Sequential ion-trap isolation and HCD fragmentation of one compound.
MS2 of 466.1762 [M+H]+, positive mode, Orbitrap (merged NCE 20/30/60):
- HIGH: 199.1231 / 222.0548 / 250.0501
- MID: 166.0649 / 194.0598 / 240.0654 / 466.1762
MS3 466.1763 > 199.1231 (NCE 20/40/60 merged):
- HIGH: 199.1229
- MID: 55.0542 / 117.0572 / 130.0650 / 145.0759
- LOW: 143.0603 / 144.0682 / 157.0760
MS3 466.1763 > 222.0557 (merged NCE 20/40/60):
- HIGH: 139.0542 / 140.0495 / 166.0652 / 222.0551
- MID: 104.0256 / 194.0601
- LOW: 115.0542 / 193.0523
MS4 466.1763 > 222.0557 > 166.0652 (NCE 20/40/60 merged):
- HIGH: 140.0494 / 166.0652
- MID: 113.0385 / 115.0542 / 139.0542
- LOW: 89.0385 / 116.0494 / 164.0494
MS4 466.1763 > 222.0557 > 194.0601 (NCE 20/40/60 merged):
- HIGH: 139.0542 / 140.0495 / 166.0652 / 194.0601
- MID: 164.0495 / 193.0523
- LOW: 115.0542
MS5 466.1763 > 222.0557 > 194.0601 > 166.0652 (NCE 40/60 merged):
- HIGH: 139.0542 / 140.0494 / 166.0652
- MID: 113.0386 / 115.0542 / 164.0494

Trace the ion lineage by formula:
C28H24N3O4+ -(C15H9NO4)-> C13H15N2+
C28H24N3O4+ -(C14H16N2O2)-> C14H8NO2+ -(C2O2)-> C12H8N+
C28H24N3O4+ -(C14H16N2O2)-> C14H8NO2+ -(CO)-> C13H8NO+ -(CO)-> C12H8N+
formula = C28H23N3O4
smiles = O=C1Nc2ccccc2C1C1CCN(C(=O)c2cccc(N3C(=O)c4ccccc4C3=O)c2)CC1
